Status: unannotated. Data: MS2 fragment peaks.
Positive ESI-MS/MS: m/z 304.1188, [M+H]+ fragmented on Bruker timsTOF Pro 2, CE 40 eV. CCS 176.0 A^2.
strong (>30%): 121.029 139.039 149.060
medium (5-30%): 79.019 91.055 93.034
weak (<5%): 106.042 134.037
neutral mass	303.1107
formula	C16H17NO5
name	5-{[(2-methoxy-5-methylphenyl)formamido]methyl}-2-methylfuran-3-carboxylic acid
smiles	COc1ccc(C)cc1C(=O)NCc1cc(C(=O)O)c(C)o1
